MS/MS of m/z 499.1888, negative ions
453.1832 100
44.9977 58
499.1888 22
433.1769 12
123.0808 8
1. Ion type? [M+HCOO]-
2. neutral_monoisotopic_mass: 454.1922
3. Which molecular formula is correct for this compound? C24H32ClFO5
4. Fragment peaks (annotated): 453.1832 C24H31ClFO5-, 433.1769 C24H30ClO5-, 123.0808 C8H11O-
5. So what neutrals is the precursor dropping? CH2O2 (formic acid from the adduct) to 453.1832
6. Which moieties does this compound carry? ketone, alcohol, steroid-type tetracycle
7. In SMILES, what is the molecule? CC1(C)OC2CC3C4CCC5=CC(=O)CCC5(C)C4(F)C(O)CC3(C)C2(C(=O)CCl)O1
8. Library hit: halcinonide
9. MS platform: Orbitrap ID-X, MSn scans merged into one pseudo-MS2
10. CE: merged NCE 15/20/40/60
